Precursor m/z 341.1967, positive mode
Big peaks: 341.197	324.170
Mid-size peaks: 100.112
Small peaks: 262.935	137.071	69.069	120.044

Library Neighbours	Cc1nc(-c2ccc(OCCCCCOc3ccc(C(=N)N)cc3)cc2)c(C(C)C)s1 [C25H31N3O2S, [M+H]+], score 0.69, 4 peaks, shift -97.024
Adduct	[M+H]+
Neutral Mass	340.1899
Candidate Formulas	C19H32OS2 (-0.1 ppm), C15H29FO7 (-0.9 ppm), C19H24N4O2 (-1.5 ppm), C11H26ClFN8O (-2.3 ppm), C16H33FO2S2 (-3.5 ppm); 20 CHNOPSFCl formulas within 5 ppm
Formula	C19H24N4O2
Fragments	324.170 C19H22N3O2+
Neutral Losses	H3N (ammonia) to 324.170
Smiles	N=C(N)c1ccc(OCCCCCOc2ccc(C(=N)N)cc2)cc1
Name	pentamidine
Instrument	Orbitrap ID-X
Collision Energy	NCE 20%
